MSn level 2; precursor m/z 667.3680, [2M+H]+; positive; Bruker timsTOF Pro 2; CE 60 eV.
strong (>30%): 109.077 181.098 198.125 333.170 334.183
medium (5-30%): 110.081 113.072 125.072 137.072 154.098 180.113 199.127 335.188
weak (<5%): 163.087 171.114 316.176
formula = C16H23N5O3
rdbe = 8
smiles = CCn1cc(OC2COCC2NC(=O)Cc2c(C)n[nH]c2C)cn1
